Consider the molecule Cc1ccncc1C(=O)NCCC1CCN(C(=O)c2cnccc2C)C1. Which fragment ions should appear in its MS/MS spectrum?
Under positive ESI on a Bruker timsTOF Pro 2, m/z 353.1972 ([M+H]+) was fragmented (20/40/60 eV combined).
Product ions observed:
353.1979: 1.00 <C20H25N4O2+>, 234.1609: 0.05 <C13H20N3O+>, 120.0448: 0.88 <C7H6NO+>, 98.0968: 0.10 <C6H12N+>, 92.0494: 0.65 <C6H6N+>, 65.0387: 0.07 <C5H5+>
